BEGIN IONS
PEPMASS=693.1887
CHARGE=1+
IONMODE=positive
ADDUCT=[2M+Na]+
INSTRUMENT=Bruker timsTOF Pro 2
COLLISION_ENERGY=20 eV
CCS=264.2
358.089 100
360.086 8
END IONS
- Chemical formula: C17H18FNO3S
- Unsaturation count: 9
